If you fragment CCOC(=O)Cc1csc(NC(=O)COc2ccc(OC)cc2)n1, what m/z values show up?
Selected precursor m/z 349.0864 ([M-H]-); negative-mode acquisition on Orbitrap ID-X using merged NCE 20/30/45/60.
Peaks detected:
medium, 5–30 %: 123.0444	184.0301	185.0383	205.0612
large, > 30 %: 108.0210	137.9886	349.0863
